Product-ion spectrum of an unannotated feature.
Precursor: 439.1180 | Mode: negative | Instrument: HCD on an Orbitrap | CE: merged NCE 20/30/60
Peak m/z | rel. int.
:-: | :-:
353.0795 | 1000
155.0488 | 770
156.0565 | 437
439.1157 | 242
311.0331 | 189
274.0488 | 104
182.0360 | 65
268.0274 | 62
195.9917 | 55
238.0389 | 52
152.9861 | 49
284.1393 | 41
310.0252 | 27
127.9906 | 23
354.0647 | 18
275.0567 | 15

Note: [M-H]- assumed; M = 439.1180 + 1.0073 = 440.1253 Da.
Of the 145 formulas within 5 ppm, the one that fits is C22H21ClN4O4 (+0.3 ppm, RDBE 14).
Product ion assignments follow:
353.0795 C18H14ClN4O2-, loss of C4H6O2
311.0331 C15H8ClN4O2-, loss of C7H12O2
238.0389 C10H9ClN3O2-, loss of C12H11NO2
195.9917 C7H3ClN3O2-, loss of C15H17NO2
182.0360 C10H4N3O-, loss of C12H16ClNO3
156.0565 C9H6N3-, loss of C13H14ClNO4
The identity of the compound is CC(C)Oc1ncc(-c2nc(-c3cccc4c3ccn4CCCC(=O)O)no2)cc1Cl, formula C22H21ClN4O4.
What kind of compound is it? Organoheterocyclic compounds > Indoles and derivatives > N-alkylindoles
